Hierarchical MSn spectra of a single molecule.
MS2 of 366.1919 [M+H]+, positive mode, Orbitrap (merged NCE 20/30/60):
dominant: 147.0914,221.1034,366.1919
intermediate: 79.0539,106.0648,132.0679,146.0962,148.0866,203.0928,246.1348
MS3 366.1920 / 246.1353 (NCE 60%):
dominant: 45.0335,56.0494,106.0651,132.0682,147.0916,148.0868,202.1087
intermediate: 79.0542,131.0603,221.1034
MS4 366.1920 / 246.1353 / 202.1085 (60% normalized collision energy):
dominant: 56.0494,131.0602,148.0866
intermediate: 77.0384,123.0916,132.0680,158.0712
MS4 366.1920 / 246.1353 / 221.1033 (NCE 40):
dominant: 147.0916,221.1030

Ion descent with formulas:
C20H24N5O2+, minus C8H8O gives C12H16N5O+, minus C2H4O gives C10H12N5+
Formula	C20H23N5O2
Smiles	Cc1nn(C)c(C)c1-c1cc(C(=O)N2CCOC(c3ccccc3)C2)[nH]n1
